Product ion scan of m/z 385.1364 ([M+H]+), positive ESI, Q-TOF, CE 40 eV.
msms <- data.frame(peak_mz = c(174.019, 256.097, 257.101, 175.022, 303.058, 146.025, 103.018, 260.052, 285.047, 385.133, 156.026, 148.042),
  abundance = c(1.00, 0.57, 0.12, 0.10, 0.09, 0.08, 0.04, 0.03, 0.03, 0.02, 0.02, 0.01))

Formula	C21H18F2N2O3
Fragments	303.058 C15H9F2N2O3+; 256.097 C15H14NO3+; 174.019 C9H4NO3+
Smiles	O=C(Nc1cc(F)ccc1F)c1ccc2c(c1)C(=O)N(C1CCCCC1)C2=O
